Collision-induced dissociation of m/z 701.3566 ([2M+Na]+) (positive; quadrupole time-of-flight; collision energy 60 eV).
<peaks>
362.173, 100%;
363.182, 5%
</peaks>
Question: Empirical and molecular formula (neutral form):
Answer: C21H25NO3
Question: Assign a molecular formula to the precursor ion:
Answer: C42H50N2NaO6+
